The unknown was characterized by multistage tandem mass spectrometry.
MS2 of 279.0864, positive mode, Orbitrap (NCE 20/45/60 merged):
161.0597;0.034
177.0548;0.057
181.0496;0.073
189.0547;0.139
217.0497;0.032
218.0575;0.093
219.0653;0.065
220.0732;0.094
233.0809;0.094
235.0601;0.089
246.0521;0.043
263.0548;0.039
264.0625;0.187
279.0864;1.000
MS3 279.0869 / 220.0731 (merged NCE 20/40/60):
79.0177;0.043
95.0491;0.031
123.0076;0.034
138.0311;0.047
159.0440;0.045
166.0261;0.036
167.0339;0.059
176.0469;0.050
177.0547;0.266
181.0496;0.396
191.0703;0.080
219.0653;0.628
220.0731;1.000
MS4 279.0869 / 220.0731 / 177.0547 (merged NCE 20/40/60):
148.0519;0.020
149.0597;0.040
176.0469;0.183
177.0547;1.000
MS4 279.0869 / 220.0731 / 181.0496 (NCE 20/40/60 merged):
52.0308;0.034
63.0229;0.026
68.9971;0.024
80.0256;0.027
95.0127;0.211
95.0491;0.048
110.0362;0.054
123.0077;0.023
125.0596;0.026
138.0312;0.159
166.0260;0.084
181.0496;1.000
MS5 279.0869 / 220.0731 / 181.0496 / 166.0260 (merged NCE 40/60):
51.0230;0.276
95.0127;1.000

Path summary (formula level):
C14H15O6+, minus C2H3O2 gives C12H12O4+, minus C2H3O gives C10H9O3+
C14H15O6+, minus C2H3O2 gives C12H12O4+, minus C3H3 gives C9H9O4+, minus CH3 gives C8H6O4+
{"adduct": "[M+H]+", "formula": "C14H14O6", "class": "1-benzopyrans", "smiles": "COc1cc(OC)c2c(=O)cc(CCC(=O)O)oc2c1"}
